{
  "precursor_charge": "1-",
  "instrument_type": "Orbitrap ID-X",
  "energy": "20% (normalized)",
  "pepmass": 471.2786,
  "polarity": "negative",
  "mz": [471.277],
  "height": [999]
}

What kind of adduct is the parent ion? [M-H]-. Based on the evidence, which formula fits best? C25H44O6S.
